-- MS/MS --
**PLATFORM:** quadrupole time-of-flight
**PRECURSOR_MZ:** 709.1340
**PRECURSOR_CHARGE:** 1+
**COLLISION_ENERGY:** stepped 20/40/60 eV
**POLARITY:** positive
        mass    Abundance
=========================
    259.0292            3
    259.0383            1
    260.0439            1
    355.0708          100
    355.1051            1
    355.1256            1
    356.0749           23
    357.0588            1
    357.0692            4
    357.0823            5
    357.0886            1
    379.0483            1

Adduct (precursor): [2M+H]+
Molecular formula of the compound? C19H12F2N2OS
What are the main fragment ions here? 355.0708 C19H13F2N2OS+
